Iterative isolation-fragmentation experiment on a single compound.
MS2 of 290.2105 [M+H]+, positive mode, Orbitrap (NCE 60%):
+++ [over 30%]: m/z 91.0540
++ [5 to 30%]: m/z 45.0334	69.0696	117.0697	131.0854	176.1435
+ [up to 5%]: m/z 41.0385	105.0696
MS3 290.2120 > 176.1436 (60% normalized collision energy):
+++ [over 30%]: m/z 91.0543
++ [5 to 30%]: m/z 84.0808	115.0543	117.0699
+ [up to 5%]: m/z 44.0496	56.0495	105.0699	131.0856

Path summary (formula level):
C18H28NO2+ -(C6H10O2)-> C12H18N+
Proposed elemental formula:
C18H27NO2
In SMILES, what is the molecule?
C1CC(Cc2ccccc2)CCN1C(=O)CC(O)C(C)C
